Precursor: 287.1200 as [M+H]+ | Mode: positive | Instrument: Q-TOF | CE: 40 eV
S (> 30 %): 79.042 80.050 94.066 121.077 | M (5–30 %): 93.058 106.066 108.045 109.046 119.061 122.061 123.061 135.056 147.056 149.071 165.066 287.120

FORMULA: C16H15FN2O2
SMILES: O=C(c1ccncc1)N1CCOC(c2ccc(F)cc2)C1
NAME: 2-(4-fluorophenyl)-4-(pyridine-4-carbonyl)morpholine
